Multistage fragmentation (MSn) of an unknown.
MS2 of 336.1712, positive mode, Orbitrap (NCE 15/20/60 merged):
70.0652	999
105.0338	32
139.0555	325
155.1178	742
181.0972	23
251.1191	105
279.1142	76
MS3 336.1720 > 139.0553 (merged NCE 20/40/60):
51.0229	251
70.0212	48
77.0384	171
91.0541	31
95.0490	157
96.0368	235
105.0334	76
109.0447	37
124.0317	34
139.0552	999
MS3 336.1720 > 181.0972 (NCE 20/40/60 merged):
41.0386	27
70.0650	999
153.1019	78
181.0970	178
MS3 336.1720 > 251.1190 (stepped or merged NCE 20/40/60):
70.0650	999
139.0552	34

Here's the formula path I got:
C17H23FN3O3+ -(C9H15N3O2)-> C8H8FO+
C17H23FN3O3+ -(C8H10FNO)-> C9H13N2O2+
C17H23FN3O3+ -(C4H7NO)-> C13H16FN2O2+
adduct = [M+H]+
formula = C17H22FN3O3
smiles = COc1ccc(CNC(=O)N2CCCC2C(=O)NC2CC2)cc1F
